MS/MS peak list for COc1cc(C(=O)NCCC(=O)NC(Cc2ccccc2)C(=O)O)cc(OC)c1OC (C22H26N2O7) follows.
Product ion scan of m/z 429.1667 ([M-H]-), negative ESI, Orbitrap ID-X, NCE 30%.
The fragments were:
high (30-100%): [164.0703 [C9H10NO2-], 210.0755 [C10H12NO4-], 218.0805 [C12H12NO3-]]
mid (5-30%): [41.9979 [CNO-], 58.0291 [C2H4NO-], 70.0291 [C3H4NO-], 147.0439 [C9H7O2-], 174.0910 [C11H12NO-], 281.1123 [C13H17N2O5-], 429.1642 [C22H25N2O7-]]
low (0-5%): [82.0290 [C4H4NO-], 91.0545 [C7H7-], 196.0600 [C9H10NO4-], 200.0701 [C12H10NO2-], 263.1019 [C13H15N2O4-]]
